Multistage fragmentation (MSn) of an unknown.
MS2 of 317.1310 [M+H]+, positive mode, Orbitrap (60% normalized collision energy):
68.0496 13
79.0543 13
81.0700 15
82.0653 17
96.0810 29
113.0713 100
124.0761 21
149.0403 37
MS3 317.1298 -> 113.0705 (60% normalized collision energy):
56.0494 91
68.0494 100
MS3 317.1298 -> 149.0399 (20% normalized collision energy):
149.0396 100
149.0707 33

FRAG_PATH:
C17H18FN2O3+ -(C12H9FO2)-> C5H9N2O+
C17H18FN2O3+ -(C8H12N2O2)-> C9H6FO+
formula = C17H17FN2O3
smiles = c1(CC(=O)N2CCC3(CNC(=O)C3)C2)coc2cc(F)ccc12
